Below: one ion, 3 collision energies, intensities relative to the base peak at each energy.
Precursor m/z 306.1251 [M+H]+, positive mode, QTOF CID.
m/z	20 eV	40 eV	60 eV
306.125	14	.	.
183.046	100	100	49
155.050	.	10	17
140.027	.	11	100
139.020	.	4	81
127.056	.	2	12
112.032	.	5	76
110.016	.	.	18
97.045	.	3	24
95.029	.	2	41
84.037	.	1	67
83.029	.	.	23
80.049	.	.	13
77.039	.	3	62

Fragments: 183.046 C9H8FO3+, 155.050 C8H8FO2+, 139.020 C7H4FO2+, 127.056 C7H8FO+, 97.045 C6H6F+, 95.029 C6H4F+, 80.049 C5H6N+, 77.039 C6H5+
Formula: C15H16FN3O3
Smiles: COc1cc(F)c(C(=O)N2CCc3[nH]ncc3C2)cc1OC
